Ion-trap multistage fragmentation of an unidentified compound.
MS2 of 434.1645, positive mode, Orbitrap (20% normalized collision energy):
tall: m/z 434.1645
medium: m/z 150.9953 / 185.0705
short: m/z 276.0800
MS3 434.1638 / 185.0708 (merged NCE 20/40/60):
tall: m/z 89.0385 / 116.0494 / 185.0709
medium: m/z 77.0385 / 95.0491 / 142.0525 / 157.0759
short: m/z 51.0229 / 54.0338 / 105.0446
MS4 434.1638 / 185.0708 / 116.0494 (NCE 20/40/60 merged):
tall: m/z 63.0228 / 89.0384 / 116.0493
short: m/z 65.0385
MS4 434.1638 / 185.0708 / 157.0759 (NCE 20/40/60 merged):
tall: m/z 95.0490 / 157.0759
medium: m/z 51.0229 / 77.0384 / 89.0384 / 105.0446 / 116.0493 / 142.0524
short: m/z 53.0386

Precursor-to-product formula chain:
C23H24N5O2S+, minus C12H15N3OS gives C11H9N2O+, minus CO gives C10H9N2+
adduct: [M+H]+
formula: C23H23N5O2S
smiles: c1c(-c2ccccc2)nn(C)c1C(=O)N1CCCC(Cc2nc(-c3ccsc3)no2)C1
